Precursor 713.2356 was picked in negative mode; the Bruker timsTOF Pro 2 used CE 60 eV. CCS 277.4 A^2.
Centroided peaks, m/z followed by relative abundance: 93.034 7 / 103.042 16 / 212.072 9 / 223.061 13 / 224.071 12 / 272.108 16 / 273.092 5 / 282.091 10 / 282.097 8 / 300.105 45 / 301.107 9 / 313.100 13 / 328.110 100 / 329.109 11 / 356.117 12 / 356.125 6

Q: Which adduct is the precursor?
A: [2M-H]-
Q: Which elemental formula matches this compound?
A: C20H15N5O2
Q: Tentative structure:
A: O=C(Nc1cccc(-c2nnn[nH]2)c1)c1cccc(Oc2ccccc2)c1
